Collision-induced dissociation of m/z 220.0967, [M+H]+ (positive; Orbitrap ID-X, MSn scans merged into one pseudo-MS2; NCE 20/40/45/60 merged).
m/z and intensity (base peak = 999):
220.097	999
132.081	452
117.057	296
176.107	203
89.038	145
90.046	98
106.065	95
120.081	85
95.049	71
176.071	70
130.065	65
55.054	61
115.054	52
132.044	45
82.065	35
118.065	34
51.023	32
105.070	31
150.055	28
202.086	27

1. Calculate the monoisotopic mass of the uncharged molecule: 219.0895
2. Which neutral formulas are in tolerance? C10H15F2NS (+0.4 ppm), C12H13NO3 (-0.5 ppm), C6H14N5O2P (+4.2 ppm); 4 CHNOPSFCl formulas within 5 ppm
3. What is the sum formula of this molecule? C12H13NO3
4. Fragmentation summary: 176.107 C11H14NO+, 132.081 C9H10N+, 117.057 C8H7N+
5. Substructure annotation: carboxylic acid; lactam; benzene ring
6. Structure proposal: C(=O)(O)c1ccc(N2CCCCC2=O)cc1
